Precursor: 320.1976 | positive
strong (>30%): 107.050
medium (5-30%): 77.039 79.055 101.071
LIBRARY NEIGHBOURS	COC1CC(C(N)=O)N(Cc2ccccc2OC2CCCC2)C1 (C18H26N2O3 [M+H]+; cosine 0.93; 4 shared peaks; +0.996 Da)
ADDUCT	[M+H]+
FORMULA	C17H25N3O3
PRECURSOR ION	C17H26N3O3+
FRAGMENTS	107.050 C7H7O+, 101.071 C4H9N2O+, 79.055 C6H7+, 77.039 C6H5+
SMILES	CN(CC(N)=O)CC(=O)NCc1ccccc1OC1CCCC1
INSTRUMENT	Bruker timsTOF Pro 2
COLLISION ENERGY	40 eV
CCS	181.2
